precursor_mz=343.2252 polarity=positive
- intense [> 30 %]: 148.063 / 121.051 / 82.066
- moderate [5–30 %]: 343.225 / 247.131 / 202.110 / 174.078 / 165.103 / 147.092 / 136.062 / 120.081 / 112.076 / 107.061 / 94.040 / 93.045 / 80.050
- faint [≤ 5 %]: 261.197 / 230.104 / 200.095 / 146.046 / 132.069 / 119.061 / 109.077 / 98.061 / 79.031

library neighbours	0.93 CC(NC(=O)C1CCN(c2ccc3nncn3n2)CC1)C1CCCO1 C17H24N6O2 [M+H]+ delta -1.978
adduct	[M+H]+
candidate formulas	C15H27FN6O2 (-0.1 ppm), C16H31N4O2P (-1.6 ppm), C18H26N6O (+3.3 ppm), C20H32F2S (-4.0 ppm), C13H32FN4O3P (-4.9 ppm); 25 CHNOPSFCl formulas within 10 ppm
formula	C18H26N6O
fragments	202.110 C10H12N5+; 174.078 C8H8N5+; 148.063 C6H6N5+; 121.051 C5H5N4+; 82.066 C5H8N+
smiles	O=C(NC1CCCCCC1)C1CCN(c2ccc3nncn3n2)CC1
instrument	Bruker timsTOF Pro 2
collision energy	60 eV
